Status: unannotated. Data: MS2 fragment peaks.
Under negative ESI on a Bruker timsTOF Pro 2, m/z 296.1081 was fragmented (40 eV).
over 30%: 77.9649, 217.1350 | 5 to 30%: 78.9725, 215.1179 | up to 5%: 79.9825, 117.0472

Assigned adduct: [M-H]-. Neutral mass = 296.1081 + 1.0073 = 297.1154 Da.
My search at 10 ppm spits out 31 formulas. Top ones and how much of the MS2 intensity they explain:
C10H20FN3O4S -1.6 ppm, 100%
C13H19N3O3S +2.2 ppm, 100%
C11H24NO4PS -3.3 ppm, 94%
Rather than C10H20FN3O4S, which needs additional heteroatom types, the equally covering C13H19N3O3S is selected (+2.2 ppm, RDBE 6).
My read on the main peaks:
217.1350 C13H17N2O-, loss of HNO2S
215.1179 C13H15N2O-, loss of H3NO2S
78.9725 HNO2S-, loss of C13H17N2O
77.9649 NO2S-, loss of C13H18N2O
Verdict: 2,2-dimethyl-N-(1-sulfamoyl-2,3-dihydro-1H-indol-6-yl)propanamide, formula C13H19N3O3S, SMILES CC(C)(C)C(=O)Nc1ccc2c(c1)N(S(N)(=O)=O)CC2.
